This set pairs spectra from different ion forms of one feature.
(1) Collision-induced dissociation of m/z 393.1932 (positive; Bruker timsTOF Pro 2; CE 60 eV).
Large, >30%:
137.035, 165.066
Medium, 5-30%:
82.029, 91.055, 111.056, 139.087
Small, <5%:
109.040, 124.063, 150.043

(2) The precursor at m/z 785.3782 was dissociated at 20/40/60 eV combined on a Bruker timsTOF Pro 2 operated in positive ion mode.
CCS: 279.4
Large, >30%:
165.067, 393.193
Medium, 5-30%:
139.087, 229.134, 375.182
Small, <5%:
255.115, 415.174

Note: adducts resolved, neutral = 392.1859 from 393.1932 as [M+H]+, 392.1855 from 785.3782 as [2M+H]+.
- Formula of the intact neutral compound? C22H24N4O3
- Annotated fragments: from the [2M+H]+ precursor, 393.193 C22H25N4O3+, 375.182 C22H23N4O2+, 229.134 C14H17N2O+, 165.067 C8H9N2O2+, 139.087 C7H11N2O+
- Top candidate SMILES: CCn1ccc(=O)c(NC(=O)C2CCOC2c2cnn(Cc3ccccc3)c2)c1
- Putative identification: (2S,3S)-2-(1-benzyl-1H-pyrazol-4-yl)-N-(1-ethyl-4-oxo-1,4-dihydropyridin-3-yl)oxolane-3-carboxamide
